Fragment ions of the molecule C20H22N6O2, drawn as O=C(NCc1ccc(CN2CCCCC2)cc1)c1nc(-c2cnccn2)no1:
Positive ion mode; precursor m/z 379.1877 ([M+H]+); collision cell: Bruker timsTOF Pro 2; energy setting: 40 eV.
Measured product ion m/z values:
# INTENSE [> 30 %]
106.0407; 146.0611 [C9H8NO+]
# MODERATE [5–30 %]
79.0295 [C4H3N2+]; 84.0813 [C5H10N+]; 91.0546 [C7H7+]; 118.0657 [C8H8N+]; 119.0501 [C8H7O+]; 149.0464 [C6H5N4O+]; 231.1498 [C14H19N2O+]
# FAINT [≤ 5 %]
86.0970 [C5H12N+]; 121.0517 [C5H5N4+]; 176.0336 [C7H4N4O2+]; 379.1866 [C20H23N6O2+]
CCS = 189.4
